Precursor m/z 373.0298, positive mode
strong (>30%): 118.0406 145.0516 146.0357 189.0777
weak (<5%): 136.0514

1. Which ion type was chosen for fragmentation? [M+H]+
2. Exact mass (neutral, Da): 372.0222
3. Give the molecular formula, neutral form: C16H13BrN4O2
4. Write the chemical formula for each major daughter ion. 189.0777 C9H9N4O+; 146.0357 C7H4N3O+; 145.0516 C7H5N4+; 118.0406 C6H4N3+
5. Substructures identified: amide, benzene ring, pyridine, imidazole, aryl bromide
6. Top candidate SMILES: O=C(c1ccc2nc[nH]c2n1)N1CCOc2ccc(Br)cc2C1
7. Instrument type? Bruker timsTOF Pro 2
8. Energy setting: 40 eV
9. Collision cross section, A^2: 176.8
